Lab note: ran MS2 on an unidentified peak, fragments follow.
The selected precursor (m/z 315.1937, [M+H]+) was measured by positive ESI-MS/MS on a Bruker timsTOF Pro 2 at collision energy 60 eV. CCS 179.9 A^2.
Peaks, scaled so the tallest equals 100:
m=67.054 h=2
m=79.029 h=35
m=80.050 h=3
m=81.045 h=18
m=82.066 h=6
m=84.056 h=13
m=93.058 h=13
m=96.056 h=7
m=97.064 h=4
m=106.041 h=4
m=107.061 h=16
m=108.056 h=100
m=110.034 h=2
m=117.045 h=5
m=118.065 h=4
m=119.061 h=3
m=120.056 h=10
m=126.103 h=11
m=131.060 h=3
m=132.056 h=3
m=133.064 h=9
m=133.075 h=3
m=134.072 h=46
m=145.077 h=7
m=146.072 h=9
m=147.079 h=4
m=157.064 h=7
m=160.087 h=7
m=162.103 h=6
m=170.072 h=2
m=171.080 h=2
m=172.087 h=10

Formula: C16H22N6O
Smiles: CCCc1cc(NC(=O)C2CCN(c3cnccn3)CC2)n[nH]1
